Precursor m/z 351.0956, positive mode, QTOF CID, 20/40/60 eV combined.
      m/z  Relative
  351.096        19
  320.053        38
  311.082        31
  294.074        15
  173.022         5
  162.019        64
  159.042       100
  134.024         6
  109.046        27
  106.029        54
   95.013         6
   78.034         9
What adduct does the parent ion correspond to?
[M+H]+
Monoisotopic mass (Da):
350.0878
Formulas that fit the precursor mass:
C17H13F3N2O3 (+1.4 ppm), C11H15FN4O8 (+2.7 ppm), C13H9F3N8O (+9.1 ppm); 117 CHNOPSFCl formulas within 10 ppm
Which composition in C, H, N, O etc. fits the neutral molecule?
C17H13F3N2O3
Determine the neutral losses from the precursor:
CH5N (methylamine) to 320.053
Rings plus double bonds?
11
Output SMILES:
CN(Cc1cccc(C(F)(F)F)c1)C(=O)c1ncoc1-c1ccco1
Substance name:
5-(furan-2-yl)-N-methyl-N-{[3-(trifluoromethyl)phenyl]methyl}-1,3-oxazole-4-carboxamide
